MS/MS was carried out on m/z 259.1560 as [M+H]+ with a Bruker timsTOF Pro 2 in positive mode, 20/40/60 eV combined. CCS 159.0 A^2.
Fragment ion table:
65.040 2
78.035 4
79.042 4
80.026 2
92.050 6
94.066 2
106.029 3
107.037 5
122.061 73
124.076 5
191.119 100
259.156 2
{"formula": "C14H18N4O", "name": "3-{[2-(1H-imidazol-2-yl)pyrrolidin-1-yl]methyl}-5-methoxypyridine", "smiles": "c1c(CN2CCCC2c2ncc[nH]2)cncc1OC"}
